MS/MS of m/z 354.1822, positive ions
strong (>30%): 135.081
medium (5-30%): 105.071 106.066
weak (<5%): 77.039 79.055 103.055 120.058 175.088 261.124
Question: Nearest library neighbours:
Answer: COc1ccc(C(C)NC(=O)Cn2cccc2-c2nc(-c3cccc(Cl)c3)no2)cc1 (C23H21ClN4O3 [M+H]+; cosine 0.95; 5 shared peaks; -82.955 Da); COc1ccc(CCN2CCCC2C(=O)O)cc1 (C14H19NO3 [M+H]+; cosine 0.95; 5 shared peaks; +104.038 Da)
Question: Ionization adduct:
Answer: [M+H]+
Question: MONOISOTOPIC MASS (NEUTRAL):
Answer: 353.1739
Question: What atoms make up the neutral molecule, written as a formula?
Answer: C20H23N3O3
Question: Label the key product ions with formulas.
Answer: 135.081 C9H11O+, 106.066 C7H8N+, 105.071 C8H9+
Question: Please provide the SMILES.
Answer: COc1ccc(CCNC(=O)NC2CCN(c3ccccc3)C2=O)cc1
Question: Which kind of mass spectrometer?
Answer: Bruker timsTOF Pro 2
Question: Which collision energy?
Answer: 40 eV
Question: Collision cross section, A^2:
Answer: 175.2
